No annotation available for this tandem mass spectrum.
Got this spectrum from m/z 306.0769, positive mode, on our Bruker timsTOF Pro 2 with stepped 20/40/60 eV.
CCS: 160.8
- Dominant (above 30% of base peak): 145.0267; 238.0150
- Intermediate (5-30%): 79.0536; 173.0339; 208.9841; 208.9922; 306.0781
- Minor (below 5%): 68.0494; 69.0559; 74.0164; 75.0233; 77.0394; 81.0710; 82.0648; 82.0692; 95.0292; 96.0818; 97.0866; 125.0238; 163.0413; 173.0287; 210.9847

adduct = [M+H-H2O]+
neutral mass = 323.0803
precursor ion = C13H15F3NO2S+
fragments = 238.0150 C8H7F3NO2S+, 145.0267 C7H4F3+, 81.0710 C6H9+, 79.0536 C6H7+, 69.0559 C4H7N+
formula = C13H16F3NO3S
rdbe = 5
groups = sulfonamide, benzene ring, trifluoromethyl
smiles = O=S(=O)(NCCC1CCCO1)c1ccc(C(F)(F)F)cc1
